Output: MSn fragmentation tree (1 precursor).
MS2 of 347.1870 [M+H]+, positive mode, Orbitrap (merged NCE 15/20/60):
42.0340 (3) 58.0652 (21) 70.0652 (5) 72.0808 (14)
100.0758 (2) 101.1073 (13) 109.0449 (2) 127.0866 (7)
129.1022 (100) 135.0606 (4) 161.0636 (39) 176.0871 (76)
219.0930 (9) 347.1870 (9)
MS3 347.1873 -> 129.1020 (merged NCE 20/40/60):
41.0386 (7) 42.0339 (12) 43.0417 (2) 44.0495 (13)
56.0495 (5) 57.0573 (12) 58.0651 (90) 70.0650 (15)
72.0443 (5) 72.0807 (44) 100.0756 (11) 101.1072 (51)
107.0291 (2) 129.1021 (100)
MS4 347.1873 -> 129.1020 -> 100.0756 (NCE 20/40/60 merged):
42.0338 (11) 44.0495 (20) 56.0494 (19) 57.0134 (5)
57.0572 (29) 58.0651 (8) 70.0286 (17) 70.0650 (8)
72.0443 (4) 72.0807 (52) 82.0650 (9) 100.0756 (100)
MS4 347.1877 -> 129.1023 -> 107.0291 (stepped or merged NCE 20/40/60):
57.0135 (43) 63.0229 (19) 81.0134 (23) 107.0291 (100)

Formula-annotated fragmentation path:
C18H24FN4O2+ -(C12H11FN2O)-> C6H13N2O+ -(CH3N)-> C5H10NO+
Q: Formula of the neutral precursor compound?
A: C18H23FN4O2
Q: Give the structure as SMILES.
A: C(=O)(NCCc1cn(C)c2cc(F)ccc12)N1CC(=O)N(C)C(C)C1
